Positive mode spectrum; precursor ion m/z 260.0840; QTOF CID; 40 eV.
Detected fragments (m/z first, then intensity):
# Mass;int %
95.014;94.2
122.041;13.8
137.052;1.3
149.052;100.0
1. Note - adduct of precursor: [M+H]+
2. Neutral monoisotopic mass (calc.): 259.0757
3. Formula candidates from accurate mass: C8H13F4N3S (+0.4 ppm), C13H10FN3O2 (+3.9 ppm), C8H16F2NO4P (-6.9 ppm), C8H11ClFN7 (+7.2 ppm), C16H9N3O (+8.3 ppm); 22 CHNOPSFCl formulas within 10 ppm
4. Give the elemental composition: C13H10FN3O2
5. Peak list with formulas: 149.052 C8H6FN2+, 95.014 C5H3O2+
6. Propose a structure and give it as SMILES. O=C(NCc1nc2cc(F)ccc2[nH]1)c1ccoc1
